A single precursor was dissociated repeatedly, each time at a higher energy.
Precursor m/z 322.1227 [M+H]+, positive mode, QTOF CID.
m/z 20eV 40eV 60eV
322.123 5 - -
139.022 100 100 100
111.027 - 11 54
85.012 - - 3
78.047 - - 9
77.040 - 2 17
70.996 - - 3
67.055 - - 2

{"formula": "C15H19N3O3S", "smiles": "COC1CC(c2nnc(C)o2)N(C(=O)c2cc(C)sc2C)C1"}
